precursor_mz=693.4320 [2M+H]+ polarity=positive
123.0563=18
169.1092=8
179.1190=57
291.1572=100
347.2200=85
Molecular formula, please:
C17H26N6O2
Can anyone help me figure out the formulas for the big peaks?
347.2200 C17H27N6O2+, 291.1572 C13H19N6O2+, 179.1190 C10H15N2O+, 169.1092 C7H13N4O+, 123.0563 C6H7N2O+
Structure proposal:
CCc1c(C(=O)N2CCC(c3nc(=O)[nH][nH]3)CC2)cnn1C(C)(C)C
Name:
5-[1-(1-tert-butyl-5-ethyl-1H-pyrazole-4-carbonyl)piperidin-4-yl]-2,3-dihydro-1H-1,2,4-triazol-3-one
Instrument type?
Bruker timsTOF Pro 2
Which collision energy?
40 eV
CCS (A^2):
247.7
